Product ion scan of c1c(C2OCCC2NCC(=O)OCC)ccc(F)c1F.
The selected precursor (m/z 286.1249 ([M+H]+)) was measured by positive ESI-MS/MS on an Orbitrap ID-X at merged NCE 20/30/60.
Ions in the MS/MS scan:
127.0353 ... 100 <C7H5F2+>
141.0147 ... 7 <C7H3F2O+>
141.0510 ... 10 <C8H7F2+>
153.0511 ... 7 <C9H7F2+>
155.0667 ... 6 <C9H9F2+>
182.0778 ... 21 <C10H10F2N+>
183.0617 ... 56 <C10H9F2O+>
194.0778 ... 6 <C11H10F2N+>
228.0833 ... 9 <C11H12F2NO2+>
256.1145 ... 24 <C13H16F2NO2+>
268.1147 ... 11 <C14H16F2NO2+>
286.1253 ... 11 <C14H18F2NO3+>
